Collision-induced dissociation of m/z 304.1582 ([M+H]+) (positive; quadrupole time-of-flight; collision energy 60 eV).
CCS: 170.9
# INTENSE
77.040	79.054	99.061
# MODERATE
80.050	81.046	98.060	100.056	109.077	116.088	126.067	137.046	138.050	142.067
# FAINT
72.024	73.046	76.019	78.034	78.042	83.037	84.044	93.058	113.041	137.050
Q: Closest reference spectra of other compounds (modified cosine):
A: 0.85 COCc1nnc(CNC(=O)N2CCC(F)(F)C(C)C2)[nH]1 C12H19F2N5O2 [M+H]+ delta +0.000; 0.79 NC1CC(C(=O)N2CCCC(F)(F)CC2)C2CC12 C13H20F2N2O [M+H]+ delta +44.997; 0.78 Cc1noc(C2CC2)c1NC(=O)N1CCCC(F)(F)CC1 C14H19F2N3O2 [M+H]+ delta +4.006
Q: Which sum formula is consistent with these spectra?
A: C12H19F2N5O2
Q: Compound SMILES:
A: COCc1nnc(CNC(=O)N2CCC(F)(F)CC2C)[nH]1
